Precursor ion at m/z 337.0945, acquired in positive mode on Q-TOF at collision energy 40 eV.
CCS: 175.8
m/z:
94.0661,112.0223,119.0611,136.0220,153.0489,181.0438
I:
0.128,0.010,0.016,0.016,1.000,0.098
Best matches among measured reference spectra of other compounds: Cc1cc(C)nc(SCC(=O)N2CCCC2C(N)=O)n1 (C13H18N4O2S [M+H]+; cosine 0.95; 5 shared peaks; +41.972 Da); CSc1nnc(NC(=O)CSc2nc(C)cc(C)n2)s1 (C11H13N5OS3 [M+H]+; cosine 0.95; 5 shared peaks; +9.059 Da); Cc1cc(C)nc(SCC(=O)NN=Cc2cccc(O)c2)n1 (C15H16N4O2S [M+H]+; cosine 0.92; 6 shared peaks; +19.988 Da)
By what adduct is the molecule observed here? [M+H]+
Formula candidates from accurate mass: C12H15F3N4O2S (+1.3 ppm), C9H22ClFN4O2S2 (+4.6 ppm), C10H9FN10O3 (+8.7 ppm); 97 CHNOPSFCl formulas within 10 ppm
Formula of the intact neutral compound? C12H15F3N4O2S
Ring/double-bond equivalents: 6
Candidate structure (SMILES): Cc1cc(C)nc(SCC(=O)NCC(=O)NCC(F)(F)F)n1
